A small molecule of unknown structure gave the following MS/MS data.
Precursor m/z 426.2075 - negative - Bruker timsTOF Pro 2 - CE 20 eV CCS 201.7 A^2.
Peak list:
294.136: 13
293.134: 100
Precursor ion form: [M+HCOO]-. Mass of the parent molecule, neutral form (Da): 381.2086. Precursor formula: C20H32N3O5S-. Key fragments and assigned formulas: 293.134 C15H21N2O2S-. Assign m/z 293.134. C15H21N2O2S-. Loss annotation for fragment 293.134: C5H11NO3. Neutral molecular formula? C19H31N3O3S. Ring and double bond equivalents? 6. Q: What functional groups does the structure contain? amide, alcohol, urea, piperidine, thiophene. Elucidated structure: CC(C)CC(NC(=O)N1CCCC(O)(CC(=O)N(C)C)C1)c1cccs1.
